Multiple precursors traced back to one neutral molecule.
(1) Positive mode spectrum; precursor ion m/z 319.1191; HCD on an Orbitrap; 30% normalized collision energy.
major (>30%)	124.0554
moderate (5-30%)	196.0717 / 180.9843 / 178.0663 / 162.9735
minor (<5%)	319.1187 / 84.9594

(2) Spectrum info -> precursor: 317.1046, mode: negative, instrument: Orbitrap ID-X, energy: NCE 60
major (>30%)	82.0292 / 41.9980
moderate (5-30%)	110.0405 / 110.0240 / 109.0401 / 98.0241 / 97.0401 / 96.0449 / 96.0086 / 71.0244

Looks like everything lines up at 318.1118 from 319.1191 as [M+H]+; 318.1119 from 317.1046 as [M-H]- neutral.
Question: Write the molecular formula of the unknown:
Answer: C15H15FN4O3
Question: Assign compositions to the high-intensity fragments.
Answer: from the [M-H]- precursor, 110.0240 C5H4NO2-, 98.0241 C4H4NO2-, 82.0292 C4H4NO-, 71.0244 C2H3N2O-, 41.9980 CNO-
Question: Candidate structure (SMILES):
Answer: Cc1noc(CNC(=O)C2CC(=O)N(c3ccc(F)cc3)C2)n1
